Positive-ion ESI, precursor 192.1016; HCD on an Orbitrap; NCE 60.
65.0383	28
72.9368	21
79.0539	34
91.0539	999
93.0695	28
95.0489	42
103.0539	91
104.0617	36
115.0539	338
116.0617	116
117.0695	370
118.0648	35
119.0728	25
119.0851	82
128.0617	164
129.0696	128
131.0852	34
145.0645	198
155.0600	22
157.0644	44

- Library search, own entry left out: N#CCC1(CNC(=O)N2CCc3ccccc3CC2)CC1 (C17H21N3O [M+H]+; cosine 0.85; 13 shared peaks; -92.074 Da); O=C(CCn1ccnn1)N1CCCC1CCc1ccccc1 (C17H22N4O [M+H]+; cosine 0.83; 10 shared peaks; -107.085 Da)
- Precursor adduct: [M+H]+
- Formulas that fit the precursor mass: C11H13NO2 (-1.6 ppm), C6H14ClN5 (+2.9 ppm)
- Which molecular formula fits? C11H13NO2
- Give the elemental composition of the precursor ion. C11H14NO2+
- Fragmentation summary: 117.0695 C9H9+; 115.0539 C9H7+; 91.0539 C7H7+
- Which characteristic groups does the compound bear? carboxylic acid, secondary amine, benzene ring
- Output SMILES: O=C(O)c1ccc2c(c1)CCNCC2
